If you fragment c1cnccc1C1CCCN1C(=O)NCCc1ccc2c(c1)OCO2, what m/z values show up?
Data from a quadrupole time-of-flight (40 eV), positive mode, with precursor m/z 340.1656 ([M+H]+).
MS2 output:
strong (>30%): 80.050 [C5H6N+] 147.092 [C9H11N2+]
medium (5-30%): 70.066 [C4H8N+] 121.076 [C7H9N2+] 130.065 [C9H8N+] 132.081 [C9H10N+] 149.060 [C9H9O2+] 149.108 [C9H13N2+] 340.166 [C19H22N3O3+]
weak (<5%): 120.081 [C8H10N+] 147.056 [C8H7N2O+] 175.087 [C10H11N2O+]
Collision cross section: 174.4
